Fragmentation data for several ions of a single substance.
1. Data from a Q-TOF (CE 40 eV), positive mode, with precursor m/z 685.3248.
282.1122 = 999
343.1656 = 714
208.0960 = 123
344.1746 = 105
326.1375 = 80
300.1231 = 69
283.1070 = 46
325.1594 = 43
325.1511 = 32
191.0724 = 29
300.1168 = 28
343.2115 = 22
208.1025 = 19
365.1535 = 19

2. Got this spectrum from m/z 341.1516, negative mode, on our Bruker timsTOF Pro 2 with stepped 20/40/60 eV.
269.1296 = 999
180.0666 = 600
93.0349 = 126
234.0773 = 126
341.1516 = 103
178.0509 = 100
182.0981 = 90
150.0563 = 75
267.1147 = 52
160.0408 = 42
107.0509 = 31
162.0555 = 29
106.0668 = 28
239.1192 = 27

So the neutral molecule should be 342.1588 from 685.3248 as [2M+H]+; 342.1589 from 341.1516 as [M-H]-.
Molecular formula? C19H22N2O4. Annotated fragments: from the [2M+H]+ precursor, 343.1656 C19H23N2O4+, 326.1375 C19H20NO4+, 283.1070 C16H15N2O3+, 282.1122 C17H16NO3+, 208.0960 C11H14NO3+. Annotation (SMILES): C(O)CNC(=O)c1cccc(OC(C)C(=O)Nc2cccc(C)c2)c1.
